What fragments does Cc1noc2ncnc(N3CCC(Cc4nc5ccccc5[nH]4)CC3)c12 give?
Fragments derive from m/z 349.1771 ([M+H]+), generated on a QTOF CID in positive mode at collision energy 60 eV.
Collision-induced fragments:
# dominant, over 30%
132.0691 / 131.0613 / 186.0670 / 145.0772 / 104.0505 / 159.0563
# intermediate, 5 to 30%
187.0634 / 169.0768
Collision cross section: 182.8
